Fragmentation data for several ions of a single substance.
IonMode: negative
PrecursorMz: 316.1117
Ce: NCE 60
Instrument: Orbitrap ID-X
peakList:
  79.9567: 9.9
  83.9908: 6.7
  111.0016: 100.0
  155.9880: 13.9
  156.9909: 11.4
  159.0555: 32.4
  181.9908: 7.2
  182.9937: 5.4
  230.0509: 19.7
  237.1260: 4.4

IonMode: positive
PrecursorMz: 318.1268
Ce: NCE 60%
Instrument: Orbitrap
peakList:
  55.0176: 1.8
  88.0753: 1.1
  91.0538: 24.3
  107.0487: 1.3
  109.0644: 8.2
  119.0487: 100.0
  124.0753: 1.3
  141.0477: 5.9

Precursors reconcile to 317.1190 from 316.1117 as [M-H]-, 317.1195 from 318.1268 as [M+H]+.
Question: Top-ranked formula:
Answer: C16H19N3O2S
Question: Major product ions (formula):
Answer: from the [M+H]+ precursor, 141.0477 C6H9N2S+, 119.0487 C8H7O+, 91.0538 C7H7+
Question: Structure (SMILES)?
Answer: Cc1cccc(C(=O)Nc2ncc(CN3CCOCC3)s2)c1
